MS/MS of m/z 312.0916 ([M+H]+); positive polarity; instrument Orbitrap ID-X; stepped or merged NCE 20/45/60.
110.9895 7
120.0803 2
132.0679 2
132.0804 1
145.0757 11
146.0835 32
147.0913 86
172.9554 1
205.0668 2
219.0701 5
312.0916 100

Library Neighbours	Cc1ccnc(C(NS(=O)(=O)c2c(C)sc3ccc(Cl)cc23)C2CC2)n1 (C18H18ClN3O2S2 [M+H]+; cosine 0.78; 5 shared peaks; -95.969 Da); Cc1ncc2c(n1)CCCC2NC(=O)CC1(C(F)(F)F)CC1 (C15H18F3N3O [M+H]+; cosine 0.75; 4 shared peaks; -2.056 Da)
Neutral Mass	311.0841
Formula	C15H13N5OS
Groups	aniline nitrogen; benzene ring; furan
Smiles	CN(C)c1ccc(-c2nnc3sc(-c4ccco4)nn23)cc1
Name	4-[6-(furan-2-yl)[1,2,4]triazolo[3,4-b][1,3,4]thiadiazol-3-yl]-N,N-dimethylaniline
